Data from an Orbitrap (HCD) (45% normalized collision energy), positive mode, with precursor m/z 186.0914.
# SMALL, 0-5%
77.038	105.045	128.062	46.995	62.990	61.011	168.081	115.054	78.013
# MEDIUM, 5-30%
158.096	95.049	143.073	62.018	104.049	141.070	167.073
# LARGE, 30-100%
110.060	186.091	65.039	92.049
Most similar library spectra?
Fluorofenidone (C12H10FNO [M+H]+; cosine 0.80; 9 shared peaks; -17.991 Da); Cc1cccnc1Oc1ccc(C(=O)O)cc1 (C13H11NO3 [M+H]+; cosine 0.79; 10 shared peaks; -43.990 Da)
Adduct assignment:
[M+H]+
So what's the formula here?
C12H11NO
Report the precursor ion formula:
C12H12NO+
Top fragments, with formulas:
167.073 C12H9N+, 158.096 C11H12N+, 143.073 C10H9N+, 110.060 C6H8NO+, 92.049 C6H6N+
Loss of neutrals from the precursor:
CO (carbon monoxide) to 158.096
Groups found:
benzene ring; pyridine
Name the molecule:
Pirfenidone
Give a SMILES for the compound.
c1ccccc1-n1cc(C)ccc1=O
